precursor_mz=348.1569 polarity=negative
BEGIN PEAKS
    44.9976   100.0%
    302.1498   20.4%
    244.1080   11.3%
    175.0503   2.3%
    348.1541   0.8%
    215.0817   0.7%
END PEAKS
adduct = [M+HCOO]-
formula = C16H21N3O3
fragments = 302.1498 C16H20N3O3-, 244.1080 C13H14N3O2-
smiles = O1CCN(C(=O)Cn2c(C(O)CC)nc3ccccc32)CC1
instrument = Orbitrap ID-X
collision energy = NCE 15%
